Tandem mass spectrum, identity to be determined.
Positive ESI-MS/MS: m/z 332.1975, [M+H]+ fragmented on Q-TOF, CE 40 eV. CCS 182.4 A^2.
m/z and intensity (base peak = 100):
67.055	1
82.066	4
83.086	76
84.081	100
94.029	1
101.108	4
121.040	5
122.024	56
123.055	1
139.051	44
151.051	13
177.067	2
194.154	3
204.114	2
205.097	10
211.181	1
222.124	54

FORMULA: C18H25N3O3
SMILES: O=C(NC1CCN(C(=O)C2CCCCC2)CC1)c1cccnc1O
NAME: N-(1-cyclohexanecarbonylpiperidin-4-yl)-2-hydroxypyridine-3-carboxamide
